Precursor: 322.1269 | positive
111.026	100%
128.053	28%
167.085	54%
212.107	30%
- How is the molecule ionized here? [M+H]+
- Top-ranked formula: C20H19NOS
- Report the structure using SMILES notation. C(Cc1cccs1)NC(=O)Cc1ccc(-c2ccccc2)cc1
- Instrument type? Orbitrap ID-X
- Which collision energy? NCE 30
